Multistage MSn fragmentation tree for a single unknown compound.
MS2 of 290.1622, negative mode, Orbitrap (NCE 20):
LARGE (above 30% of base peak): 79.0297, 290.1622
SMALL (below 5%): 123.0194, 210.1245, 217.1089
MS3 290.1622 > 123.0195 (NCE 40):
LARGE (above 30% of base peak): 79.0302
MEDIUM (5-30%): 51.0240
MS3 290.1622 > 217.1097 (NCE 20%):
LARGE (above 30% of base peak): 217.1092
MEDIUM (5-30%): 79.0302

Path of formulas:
C14H20N5O2- -(C3H7NO)-> C11H13N4O-
1. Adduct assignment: [M-H]-
2. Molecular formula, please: C14H21N5O2
3. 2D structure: c1cnncc1C(=O)NC1CCN(CC(=O)N(C)C)CC1
